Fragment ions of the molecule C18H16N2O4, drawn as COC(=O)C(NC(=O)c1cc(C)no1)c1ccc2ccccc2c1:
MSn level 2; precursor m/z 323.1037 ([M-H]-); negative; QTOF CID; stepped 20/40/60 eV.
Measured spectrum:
+++ >30%: 247.090 [C16H11N2O-] 291.077 [C17H11N2O3-]. ++ 5-30%: 119.023 120.031 120.035 152.062 [C12H8-] 222.056 [C14H8NO2-] 264.066 [C16H10NO3-].
Collision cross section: 184.4
